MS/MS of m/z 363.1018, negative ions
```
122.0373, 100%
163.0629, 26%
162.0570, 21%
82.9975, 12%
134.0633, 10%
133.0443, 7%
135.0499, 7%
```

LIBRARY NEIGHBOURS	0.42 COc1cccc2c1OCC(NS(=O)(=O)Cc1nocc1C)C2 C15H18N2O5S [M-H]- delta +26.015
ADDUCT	[M+HCOO]-
NEUTRAL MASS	318.1038
FORMULA	C16H18N2O3S
FRAGMENTS	162.0570 C9H8NO2-; 122.0373 C7H6O2-
SMILES	c12cccc(OC)c1OCC(NC(=O)NCc1cccs1)C2
NAME	1-(8-methoxy-3,4-dihydro-2H-1-benzopyran-3-yl)-3-[(thiophen-2-yl)methyl]urea
INSTRUMENT	Bruker timsTOF Pro 2
COLLISION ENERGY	60 eV
CCS	191.8
